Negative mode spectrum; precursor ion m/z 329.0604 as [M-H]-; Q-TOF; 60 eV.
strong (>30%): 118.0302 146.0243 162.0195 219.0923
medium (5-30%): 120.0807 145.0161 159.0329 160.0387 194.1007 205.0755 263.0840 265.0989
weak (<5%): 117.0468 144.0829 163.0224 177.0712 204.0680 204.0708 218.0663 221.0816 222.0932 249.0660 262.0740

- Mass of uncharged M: 330.0674
- Which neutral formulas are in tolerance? C16H14N2O4S (+0.8 ppm), C8H10F4N6O4 (-6.9 ppm), C14H13F3N2O2S (+8.2 ppm), C12H20ClFO5S (-8.3 ppm), C10H14ClF3N4O3 (-9.0 ppm); 92 CHNOPSFCl formulas within 10 ppm
- State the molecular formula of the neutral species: C16H14N2O4S
- Identify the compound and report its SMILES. Cc1ccc(C)c(NS(=O)(=O)c2ccc3c(c2)C(=O)NC3=O)c1
